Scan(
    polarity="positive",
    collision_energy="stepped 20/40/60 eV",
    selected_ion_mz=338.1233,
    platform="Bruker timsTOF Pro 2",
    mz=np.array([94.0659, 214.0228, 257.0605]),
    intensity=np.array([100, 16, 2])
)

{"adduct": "[M+H]+", "candidate_formulas": "C14H21F2NO4S (+0.3 ppm), C15H14F3N5O (+2.9 ppm), C8H22F2N5O3PS (+3.3 ppm), C9H16F5N5O3 (-3.9 ppm), C14H22ClF2N3S (-9.1 ppm); 58 CHNOPSFCl formulas within 10 ppm", "formula": "C15H14F3N5O", "smiles": "CN(Cc1cccn1C)C(=O)c1cc2nccc(C(F)(F)F)n2n1", "name": "N-methyl-N-[(1-methyl-1H-pyrrol-2-yl)methyl]-7-(trifluoromethyl)pyrazolo[1,5-a]pyrimidine-2-carboxamide"}
